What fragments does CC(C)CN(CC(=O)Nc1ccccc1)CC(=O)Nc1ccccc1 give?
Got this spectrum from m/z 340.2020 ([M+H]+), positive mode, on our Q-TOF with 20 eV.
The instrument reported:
86.0966 | 6 <C5H12N+>
106.0653 | 2 <C7H8N+>
219.1500 | 100 <C13H19N2O+>
340.2020 | 8 <C20H26N3O2+>
Collision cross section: 189.7
